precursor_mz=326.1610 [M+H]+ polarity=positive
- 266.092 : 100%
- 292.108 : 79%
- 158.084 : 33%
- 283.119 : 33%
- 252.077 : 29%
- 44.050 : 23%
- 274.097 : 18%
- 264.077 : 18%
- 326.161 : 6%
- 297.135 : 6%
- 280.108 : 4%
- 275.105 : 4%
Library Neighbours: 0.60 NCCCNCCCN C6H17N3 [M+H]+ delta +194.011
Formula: C17H19N5O2
Class: Isoquinoline quinones
Name: Pixantrone
Smiles: NCCNc1ccc(NCCN)c2c1C(=O)c1ccncc1C2=O
Instrument: Orbitrap ID-X
Collision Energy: 30% (normalized)
